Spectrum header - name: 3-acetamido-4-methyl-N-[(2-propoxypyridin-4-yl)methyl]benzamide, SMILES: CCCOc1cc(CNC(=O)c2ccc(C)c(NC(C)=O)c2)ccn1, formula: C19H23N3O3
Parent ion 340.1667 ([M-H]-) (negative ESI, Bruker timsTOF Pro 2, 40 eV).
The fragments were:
106.066 0.160 [C7H8N-]
121.041 0.240 [C6H5N2O-]
136.076 0.408 [C8H10NO-]
148.076 0.328 [C9H10NO-]
149.034 0.232 [C7H5N2O2-]
191.082 0.125 [C10H11N2O2-]
256.109 1.000 [C14H14N3O2-]
298.157 0.827 [C17H20N3O2-]
